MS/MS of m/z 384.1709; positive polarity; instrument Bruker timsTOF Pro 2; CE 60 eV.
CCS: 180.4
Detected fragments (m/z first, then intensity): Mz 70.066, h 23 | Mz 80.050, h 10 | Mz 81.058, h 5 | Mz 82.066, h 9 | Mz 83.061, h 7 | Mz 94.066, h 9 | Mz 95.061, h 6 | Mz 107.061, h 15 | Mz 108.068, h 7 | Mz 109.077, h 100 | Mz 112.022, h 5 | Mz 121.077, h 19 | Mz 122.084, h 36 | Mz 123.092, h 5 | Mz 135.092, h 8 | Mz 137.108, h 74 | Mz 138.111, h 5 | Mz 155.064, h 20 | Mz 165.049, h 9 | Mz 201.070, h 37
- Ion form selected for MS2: [M+H]+
- What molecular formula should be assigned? C16H25N5O4S
- Molecular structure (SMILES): CCc1nn(C)c(CC)c1S(=O)(=O)N1CC(OC)CC1c1nc(C)no1
